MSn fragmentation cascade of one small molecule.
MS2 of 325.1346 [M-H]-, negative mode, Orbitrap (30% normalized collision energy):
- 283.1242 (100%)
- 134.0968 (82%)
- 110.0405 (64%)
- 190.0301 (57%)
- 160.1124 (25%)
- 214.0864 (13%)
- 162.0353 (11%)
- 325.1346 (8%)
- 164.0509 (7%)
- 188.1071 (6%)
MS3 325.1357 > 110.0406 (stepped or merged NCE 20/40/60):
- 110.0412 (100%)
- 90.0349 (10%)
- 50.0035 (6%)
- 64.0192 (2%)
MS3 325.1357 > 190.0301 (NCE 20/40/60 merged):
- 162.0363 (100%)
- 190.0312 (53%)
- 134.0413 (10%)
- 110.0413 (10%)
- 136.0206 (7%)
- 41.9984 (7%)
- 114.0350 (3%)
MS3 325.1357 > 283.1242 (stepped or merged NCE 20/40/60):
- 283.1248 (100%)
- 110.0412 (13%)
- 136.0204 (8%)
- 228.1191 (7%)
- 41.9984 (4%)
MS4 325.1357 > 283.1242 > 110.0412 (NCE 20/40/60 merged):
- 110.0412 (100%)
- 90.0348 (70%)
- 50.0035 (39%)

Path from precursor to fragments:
C19H18FN2O2- -(C13H13NO2)-> C6H5FN-
C19H18FN2O2- -(C2H2O)-> C17H16FN2O- -(C11H11NO)-> C6H5FN-
Write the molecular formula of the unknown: C19H19FN2O2. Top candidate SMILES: c1(N2C(=O)CC(Nc3ccc(C(C)C)cc3)C2=O)ccc(F)cc1.
